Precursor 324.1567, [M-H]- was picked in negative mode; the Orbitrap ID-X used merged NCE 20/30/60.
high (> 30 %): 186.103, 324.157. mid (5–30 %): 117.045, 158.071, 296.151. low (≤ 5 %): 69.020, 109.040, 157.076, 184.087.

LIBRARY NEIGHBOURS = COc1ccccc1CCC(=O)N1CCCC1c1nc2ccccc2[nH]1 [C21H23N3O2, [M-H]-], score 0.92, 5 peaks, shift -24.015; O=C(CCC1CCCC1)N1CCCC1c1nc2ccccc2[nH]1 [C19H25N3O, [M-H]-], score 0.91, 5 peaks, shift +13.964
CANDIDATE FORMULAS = C15H23N3O5 (+0.6 ppm), C13H25F2N3O2S (+1.3 ppm), C16H19N7O (-3.5 ppm), C9H24N7O4P (+3.8 ppm); 17 CHNOPSFCl formulas within 5 ppm
FORMULA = C16H19N7O
PRECURSOR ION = C16H18N7O-
FRAGMENTS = 186.103 C11H12N3-; 158.071 C9H8N3-; 117.045 C7H5N2-; 69.020 CHN4-
SMILES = O=C(CCCn1cnnn1)N1CCCC1c1nc2ccccc2[nH]1
